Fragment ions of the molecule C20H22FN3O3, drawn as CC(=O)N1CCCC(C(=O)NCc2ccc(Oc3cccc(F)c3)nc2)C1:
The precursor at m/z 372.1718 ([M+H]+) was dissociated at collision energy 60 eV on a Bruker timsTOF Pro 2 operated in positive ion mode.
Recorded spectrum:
<mz>84.081 95.029 112.076 122.040 127.055 146.045 147.059 154.066 174.072 182.061 184.056 202.067</mz>
<h>0.96 0.62 1.00 0.68 0.32 0.42 0.30 0.60 0.80 0.19 0.21 0.83</h>
<ann>"C5H10N+" "C6H4F+" "C6H10NO+" "" "" "" "" "C11H8N+" "C11H9FN+" "C12H8NO+" "C12H7FN+" "C12H9FNO+"</ann>
